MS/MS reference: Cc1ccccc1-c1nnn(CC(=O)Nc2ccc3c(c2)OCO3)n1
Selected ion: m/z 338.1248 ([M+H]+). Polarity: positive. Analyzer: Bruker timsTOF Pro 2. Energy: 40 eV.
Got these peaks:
92.050; 100 C6H6N+ / 118.065; 17 C8H8N+ / 120.045; 72 C7H6NO+ / 136.039; 10 C7H6NO2+ / 148.040; 63 C8H6NO2+ / 150.055; 15 C8H8NO2+
Ion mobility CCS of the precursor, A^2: 185.7
